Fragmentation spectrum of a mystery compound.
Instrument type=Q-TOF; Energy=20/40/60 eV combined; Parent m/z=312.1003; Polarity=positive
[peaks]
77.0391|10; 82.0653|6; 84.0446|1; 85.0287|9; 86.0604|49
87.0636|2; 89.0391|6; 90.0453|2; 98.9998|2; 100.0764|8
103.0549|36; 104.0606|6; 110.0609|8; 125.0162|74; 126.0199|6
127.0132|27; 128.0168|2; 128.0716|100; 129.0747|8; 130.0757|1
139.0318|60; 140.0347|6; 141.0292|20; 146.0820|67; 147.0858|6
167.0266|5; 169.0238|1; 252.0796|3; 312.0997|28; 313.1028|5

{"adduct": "[M+H]+", "formula": "C15H18ClNO4", "smiles": "O=C(O)CC1CN(C(=O)CCc2ccc(Cl)cc2)CCO1"}
